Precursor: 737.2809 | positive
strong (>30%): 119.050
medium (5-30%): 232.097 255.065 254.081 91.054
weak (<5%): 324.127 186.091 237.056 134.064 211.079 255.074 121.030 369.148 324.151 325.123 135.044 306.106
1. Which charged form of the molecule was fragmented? [2M+H]+
2. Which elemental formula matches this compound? C20H20N2O5
3. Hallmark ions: 91.054 = benzyl/tropylium
4. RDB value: 12
5. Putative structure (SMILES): NC(=O)c1ccccc1OCc1cccc(C(=O)N2CCCC2C(=O)O)c1
6. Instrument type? Bruker timsTOF Pro 2
7. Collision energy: 60 eV
8. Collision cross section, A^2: 249.2
